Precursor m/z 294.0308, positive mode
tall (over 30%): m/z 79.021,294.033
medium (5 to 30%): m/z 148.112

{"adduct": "[M+Na]+", "formula": "C12H11ClFNO3", "instrument": "Orbitrap ID-X", "collision_energy": "stepped or merged NCE 20/30/60"}
